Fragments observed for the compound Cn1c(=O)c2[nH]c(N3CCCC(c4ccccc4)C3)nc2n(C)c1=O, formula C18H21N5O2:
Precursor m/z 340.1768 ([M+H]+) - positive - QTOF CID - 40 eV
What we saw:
91.0548 (53) 97.0405 (7) 117.0704 (21) 122.0353 (6) 123.0667 (8) 145.1015 (19) 151.0618 (31) 160.1125 (13) 177.0774 (8) 187.1233 (95) 195.0755 (8) 196.0828 (17) 208.0834 (92) 214.1347 (9) 248.1147 (17) 254.1299 (7) 255.1608 (89) 268.1324 (24) 283.1561 (100) 340.1774 (67)
CCS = 180.5
